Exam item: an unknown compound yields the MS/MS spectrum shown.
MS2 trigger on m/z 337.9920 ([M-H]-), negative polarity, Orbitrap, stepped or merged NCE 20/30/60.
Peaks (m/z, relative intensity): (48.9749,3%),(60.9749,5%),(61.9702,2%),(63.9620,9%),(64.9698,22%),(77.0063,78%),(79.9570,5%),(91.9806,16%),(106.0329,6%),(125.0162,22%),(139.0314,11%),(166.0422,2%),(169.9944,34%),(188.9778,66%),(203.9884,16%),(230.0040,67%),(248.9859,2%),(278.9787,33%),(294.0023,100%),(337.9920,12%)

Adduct [M-H]- -> M = 337.9920 + 1.0073 = 338.9993 Da
Elemental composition C11H14ClNO5S2 (-2.7 ppm, RDBE 5), picked from 51 formulas within 5 ppm.
Main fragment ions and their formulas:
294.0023 C10H13ClNO3S2-, loss of carbon dioxide (CO2)
230.0040 C9H9ClNO2S-, loss of C2H4O3S
188.9778 C7H6ClO2S-, loss of C4H7NO3S
169.9944 C3H8NO3S2-, loss of C8H5ClO2
77.0063 C2H5OS-, loss of C9H8ClNO4S
Fragment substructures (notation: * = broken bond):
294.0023 *c1cc(Cl)cc(S(=O)(=O)NCC[S+](C)[O-])c1C
230.0040 *CCNS(=O)(=O)c1cc(Cl)cc(*)c1C
188.9778 *c1cc(Cl)cc(S(*)(=O)=O)c1C
169.9944 *S(=O)(=O)NCC[S+](C)[O-]
Conclusion: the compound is Cc1c(C(=O)O)cc(Cl)cc1S(=O)(=O)NCC[S+](C)[O-], formula C11H14ClNO5S2.
